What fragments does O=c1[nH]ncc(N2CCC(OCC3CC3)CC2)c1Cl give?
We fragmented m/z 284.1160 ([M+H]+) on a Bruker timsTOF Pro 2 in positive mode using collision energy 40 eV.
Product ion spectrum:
111.0558 3
121.0284 2
122.0350 8 C5H4N3O+
131.0013 8 C4H4ClN2O+
150.0666 23 C7H8N3O+
158.0121 100 C5H5ClN3O+
172.0271 3 C6H7ClN3O+
176.0824 11 C9H10N3O+
184.0275 3 C7H7ClN3O+
194.0927 10 C9H12N3O2+
202.0380 3 C7H9ClN3O2+
212.0592 12 C9H11ClN3O+
228.0540 5 C9H11ClN3O2+
230.0699 16 C9H13ClN3O2+
284.1169 27 C13H19ClN3O2+
